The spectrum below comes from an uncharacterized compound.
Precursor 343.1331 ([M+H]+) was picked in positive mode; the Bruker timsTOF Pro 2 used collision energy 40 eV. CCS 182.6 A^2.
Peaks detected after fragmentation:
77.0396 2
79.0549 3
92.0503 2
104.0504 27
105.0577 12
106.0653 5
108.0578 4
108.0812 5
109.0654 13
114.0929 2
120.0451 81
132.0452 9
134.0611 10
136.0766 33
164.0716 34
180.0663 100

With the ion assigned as [M+H]+, the free molecule has mass 343.1331 - 1.0073 = 342.1258.
Formula: C15H22N2O5S, +2.6 ppm, RDBE 6 (one of 74 candidates at 10 ppm).
Sub-formulas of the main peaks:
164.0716 C9H10NO2+, loss of C6H13NO3S
136.0766 C8H10NO+, loss of C7H13NO4S
134.0611 C8H8NO+, loss of C7H15NO4S
132.0452 C8H6NO+, loss of C7H17NO4S
120.0451 C7H6NO+, loss of C8H17NO4S
105.0577 C7H7N+, loss of C8H16NO5S
104.0504 C7H6N+, loss of C8H17NO5S
Rough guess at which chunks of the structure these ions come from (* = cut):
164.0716 *c1ccc(NCC(=O)OC)cc1
136.0766 *C(=O)CNc1ccc(*)cc1
134.0611 *C(=O)CNc1ccc(*)cc1
132.0452 *C(=O)CNc1ccc(*)cc1
Structure: COC(=O)CNc1ccc(S(=O)(=O)N2CC(C)OC(C)C2)cc1 (C15H22N2O5S).
